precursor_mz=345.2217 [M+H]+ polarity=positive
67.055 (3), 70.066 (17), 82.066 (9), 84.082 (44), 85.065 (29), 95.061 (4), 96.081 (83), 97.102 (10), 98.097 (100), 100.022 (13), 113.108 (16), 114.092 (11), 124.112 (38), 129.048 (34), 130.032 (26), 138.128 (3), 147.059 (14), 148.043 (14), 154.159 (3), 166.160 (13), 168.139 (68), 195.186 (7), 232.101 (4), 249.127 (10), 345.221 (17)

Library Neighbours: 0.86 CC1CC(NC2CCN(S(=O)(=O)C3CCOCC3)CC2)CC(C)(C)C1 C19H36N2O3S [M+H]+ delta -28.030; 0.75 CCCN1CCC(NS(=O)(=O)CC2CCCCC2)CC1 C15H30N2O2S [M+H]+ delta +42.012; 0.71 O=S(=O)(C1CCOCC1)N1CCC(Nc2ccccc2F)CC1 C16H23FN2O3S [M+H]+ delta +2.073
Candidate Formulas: C17H29F5O (+1.6 ppm), C14H31ClF2N4O (-3.0 ppm), C17H32N2O3S (+3.1 ppm); 24 CHNOPSFCl formulas within 10 ppm
Formula: C17H32N2O3S
Fragments: 98.097 C6H12N+, 96.081 C6H10N+, 84.082 C5H10N+
Smiles: C=CCC(C)C(C)NC1CCN(S(=O)(=O)C2CCOCC2)CC1
Instrument: Bruker timsTOF Pro 2
Collision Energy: 40 eV
Ccs: 179.3
